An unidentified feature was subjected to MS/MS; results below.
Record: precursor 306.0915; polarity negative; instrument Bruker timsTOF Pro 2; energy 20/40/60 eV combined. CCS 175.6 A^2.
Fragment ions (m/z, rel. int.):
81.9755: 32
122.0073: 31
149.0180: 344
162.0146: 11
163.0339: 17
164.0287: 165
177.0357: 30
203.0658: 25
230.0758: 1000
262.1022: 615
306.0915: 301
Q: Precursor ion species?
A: [M-H]-
Q: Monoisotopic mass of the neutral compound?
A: 307.0991
Q: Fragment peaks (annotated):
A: 262.1022 C13H16N3OS-, 230.0758 C12H12N3S-, 164.0287 C7H6N3S-, 149.0180 C7H5N2S-
Q: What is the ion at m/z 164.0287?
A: C7H6N3S-
Q: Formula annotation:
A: C14H17N3O3S
Q: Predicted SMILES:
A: n1cnc(N2CCC(COC)(C(=O)O)C2)c2scc(C)c12
Q: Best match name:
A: 3-(methoxymethyl)-1-{7-methylthieno[3,2-d]pyrimidin-4-yl}pyrrolidine-3-carboxylic acid
